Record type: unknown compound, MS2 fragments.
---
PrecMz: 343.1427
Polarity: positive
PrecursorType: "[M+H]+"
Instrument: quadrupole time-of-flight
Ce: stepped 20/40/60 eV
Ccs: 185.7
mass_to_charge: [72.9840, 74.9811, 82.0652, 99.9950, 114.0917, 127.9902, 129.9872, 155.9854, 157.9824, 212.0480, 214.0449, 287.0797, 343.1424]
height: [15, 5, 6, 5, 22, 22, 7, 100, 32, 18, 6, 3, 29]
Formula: C16H23ClN2O4
Smiles: COC1CC(CO)N(C(=O)c2cnc(OCC(C)C)c(Cl)c2)C1
Name: [(2S,4R)-1-[5-chloro-6-(2-methylpropoxy)pyridine-3-carbonyl]-4-methoxypyrrolidin-2-yl]methanol
